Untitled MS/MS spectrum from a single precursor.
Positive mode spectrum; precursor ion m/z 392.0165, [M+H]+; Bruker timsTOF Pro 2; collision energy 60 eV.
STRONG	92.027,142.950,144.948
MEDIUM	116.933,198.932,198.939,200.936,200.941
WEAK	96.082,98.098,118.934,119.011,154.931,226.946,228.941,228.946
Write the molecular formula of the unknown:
C14H18BrNO5S
Top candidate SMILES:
COC1CN(S(=O)(=O)c2ccc(C(=O)O)c(Br)c2)CCC1C
